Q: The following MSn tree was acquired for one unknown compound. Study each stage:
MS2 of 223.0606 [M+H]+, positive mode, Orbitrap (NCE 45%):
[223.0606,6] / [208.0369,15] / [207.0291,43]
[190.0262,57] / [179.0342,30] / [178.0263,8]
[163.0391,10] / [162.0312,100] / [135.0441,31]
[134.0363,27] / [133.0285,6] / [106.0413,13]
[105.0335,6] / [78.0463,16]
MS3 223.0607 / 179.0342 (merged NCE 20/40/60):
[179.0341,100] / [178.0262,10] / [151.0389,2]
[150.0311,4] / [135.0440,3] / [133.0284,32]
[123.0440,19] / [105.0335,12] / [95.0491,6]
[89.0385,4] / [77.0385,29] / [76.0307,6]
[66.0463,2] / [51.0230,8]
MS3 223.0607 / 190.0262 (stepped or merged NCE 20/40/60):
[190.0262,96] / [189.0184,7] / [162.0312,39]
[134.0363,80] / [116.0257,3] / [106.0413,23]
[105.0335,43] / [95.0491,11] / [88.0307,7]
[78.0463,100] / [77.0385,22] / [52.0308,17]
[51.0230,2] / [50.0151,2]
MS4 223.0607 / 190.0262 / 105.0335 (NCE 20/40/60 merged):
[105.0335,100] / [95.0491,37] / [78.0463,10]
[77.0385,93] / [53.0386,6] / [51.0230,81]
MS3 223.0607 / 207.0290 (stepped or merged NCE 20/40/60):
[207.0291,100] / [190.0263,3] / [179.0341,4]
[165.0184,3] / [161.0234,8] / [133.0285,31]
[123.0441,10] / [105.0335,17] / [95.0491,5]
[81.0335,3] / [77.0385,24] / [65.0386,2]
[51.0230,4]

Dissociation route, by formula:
C11H11O5+, minus C2H4O gives C9H7O4+
C11H11O5+, minus CH5O gives C10H6O4+
C11H11O5+, minus CH4 gives C10H7O5+
Formula	C11H10O5
Np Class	Shikimates and Phenylpropanoids / Coumarins / Simple coumarins
Smiles	COc1cc2ccc(=O)oc2c(OC)c1O
Name	Isofraxidin
